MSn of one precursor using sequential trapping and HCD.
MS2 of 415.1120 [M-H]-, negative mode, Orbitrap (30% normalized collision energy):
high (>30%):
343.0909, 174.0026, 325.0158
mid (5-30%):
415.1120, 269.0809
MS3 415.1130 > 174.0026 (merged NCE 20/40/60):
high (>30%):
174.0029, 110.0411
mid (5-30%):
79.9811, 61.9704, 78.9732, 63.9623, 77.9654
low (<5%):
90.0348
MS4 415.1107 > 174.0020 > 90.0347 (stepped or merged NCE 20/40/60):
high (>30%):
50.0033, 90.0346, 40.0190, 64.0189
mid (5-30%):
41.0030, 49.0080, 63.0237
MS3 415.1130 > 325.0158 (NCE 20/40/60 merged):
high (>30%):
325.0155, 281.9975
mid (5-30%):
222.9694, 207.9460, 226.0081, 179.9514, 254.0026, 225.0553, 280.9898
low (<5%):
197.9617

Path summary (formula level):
C21H20FN2O4S- -(C15H15NO2)-> C6H5FNO2S-
{"formula": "C21H21FN2O4S", "class": "Organoheterocyclic compounds > Indoles and derivatives > Carbazoles", "smiles": "O=C(O)CCn1c2c(c3ccccc31)CC(NS(=O)(=O)c1ccc(F)cc1)CC2", "name": "Ramatroban"}
